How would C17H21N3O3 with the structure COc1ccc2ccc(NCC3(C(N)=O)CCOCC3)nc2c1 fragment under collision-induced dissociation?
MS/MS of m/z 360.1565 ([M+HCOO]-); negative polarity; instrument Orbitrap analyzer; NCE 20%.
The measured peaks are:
[44.998:27]
[128.071:8] C6H10NO2-
[314.152:100] C17H20N3O3-
